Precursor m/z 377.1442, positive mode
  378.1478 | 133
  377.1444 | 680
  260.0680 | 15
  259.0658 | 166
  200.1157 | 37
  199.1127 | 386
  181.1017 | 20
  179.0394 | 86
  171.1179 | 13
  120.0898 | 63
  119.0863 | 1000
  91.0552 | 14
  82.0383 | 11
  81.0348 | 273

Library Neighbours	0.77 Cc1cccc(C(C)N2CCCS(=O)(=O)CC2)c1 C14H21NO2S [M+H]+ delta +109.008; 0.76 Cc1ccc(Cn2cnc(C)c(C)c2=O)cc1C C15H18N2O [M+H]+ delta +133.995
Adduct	[M+H]+
Neutral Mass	376.1358
Candidate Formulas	C12H20F4N4O5 (-0.2 ppm), C15H25ClF4N2S (+1.6 ppm), C21H20N4OS (+3.0 ppm), C10H22F2N6O5S (+7.7 ppm); 114 CHNOPSFCl formulas within 10 ppm
Formula	C21H20N4OS
Groups	thioether; benzene ring; pyridine; furan
Smiles	Cc1ccc(CSc2nnc(-c3ccccn3)n2Cc2ccco2)cc1C
Instrument	Bruker timsTOF Pro 2
Collision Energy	20 eV
Ccs	187.2
